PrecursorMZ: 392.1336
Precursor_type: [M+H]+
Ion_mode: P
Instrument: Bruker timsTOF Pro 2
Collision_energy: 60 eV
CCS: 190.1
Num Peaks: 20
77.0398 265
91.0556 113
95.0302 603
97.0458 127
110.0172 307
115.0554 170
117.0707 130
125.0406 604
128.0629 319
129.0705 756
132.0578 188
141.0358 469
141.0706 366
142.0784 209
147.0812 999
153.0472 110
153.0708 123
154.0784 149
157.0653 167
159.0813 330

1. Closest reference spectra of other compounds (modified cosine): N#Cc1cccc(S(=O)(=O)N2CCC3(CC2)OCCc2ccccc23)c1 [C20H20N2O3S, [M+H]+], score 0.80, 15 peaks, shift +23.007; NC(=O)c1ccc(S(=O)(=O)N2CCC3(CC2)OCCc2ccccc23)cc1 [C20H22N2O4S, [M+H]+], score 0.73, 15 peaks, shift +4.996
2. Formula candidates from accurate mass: C20H22FNO4S (+2.5 ppm), C21H23F2NS2 (+5.9 ppm), C18H21F4NO2S (+8.7 ppm); 126 CHNOPSFCl formulas within 10 ppm
3. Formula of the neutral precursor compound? C20H22FNO4S
4. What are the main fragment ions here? 157.0653 C11H9O+; 125.0406 C7H6FO+; 110.0172 C6H3FO+; 97.0458 C6H6F+; 95.0302 C6H4F+
5. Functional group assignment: methoxy; sulfonamide; benzene ring; piperidine; aryl fluoride
6. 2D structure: C1CN(S(=O)(=O)c2ccc(OC)c(F)c2)CCC12OCCc1ccccc12
